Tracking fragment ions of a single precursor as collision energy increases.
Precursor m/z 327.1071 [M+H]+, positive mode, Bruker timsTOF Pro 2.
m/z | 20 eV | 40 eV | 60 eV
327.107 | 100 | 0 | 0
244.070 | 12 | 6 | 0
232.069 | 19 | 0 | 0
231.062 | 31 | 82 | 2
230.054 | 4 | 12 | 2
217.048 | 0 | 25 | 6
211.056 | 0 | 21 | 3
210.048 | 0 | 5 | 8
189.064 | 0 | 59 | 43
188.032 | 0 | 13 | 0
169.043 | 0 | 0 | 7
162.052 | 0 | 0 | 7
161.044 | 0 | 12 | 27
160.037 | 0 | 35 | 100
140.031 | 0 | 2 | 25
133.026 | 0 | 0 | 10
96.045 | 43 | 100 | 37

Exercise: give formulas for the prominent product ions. 244.070 C10H9F3N3O+; 232.069 C9H9F3N3O+; 230.054 C9H7F3N3O+
Best-fit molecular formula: C14H13F3N4O2
What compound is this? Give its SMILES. FC(F)(F)c1cc(C)nc2c1c(=O)n(Cc1cc(C)no1)n2C
What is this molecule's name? 1,6-dimethyl-2-[(3-methyl-1,2-oxazol-5-yl)methyl]-4-(trifluoromethyl)-1H,2H,3H-pyrazolo[3,4-b]pyridin-3-one
